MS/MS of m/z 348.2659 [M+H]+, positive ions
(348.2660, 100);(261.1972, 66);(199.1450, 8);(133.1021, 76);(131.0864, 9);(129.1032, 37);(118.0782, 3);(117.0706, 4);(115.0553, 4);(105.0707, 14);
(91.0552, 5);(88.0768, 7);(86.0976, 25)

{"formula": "C20H33N3O2", "neutral_losses": "C4H9NO (morpholine) to 261.1972", "smiles": "CCC(C)(CNC(=O)NC(C)c1cc(C)ccc1C)N1CCOCC1", "instrument": "Bruker timsTOF Pro 2", "collision_energy": "stepped 20/40/60 eV"}
